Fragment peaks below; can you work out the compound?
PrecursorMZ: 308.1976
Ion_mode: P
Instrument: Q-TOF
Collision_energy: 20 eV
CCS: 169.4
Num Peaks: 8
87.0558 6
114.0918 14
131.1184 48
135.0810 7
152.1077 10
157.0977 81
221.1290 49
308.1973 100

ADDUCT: [M+H]+
FORMULA: C16H25N3O3
SMILES: CC(Cc1ccc(O)cc1)NC(=O)NCCN1CCOCC1
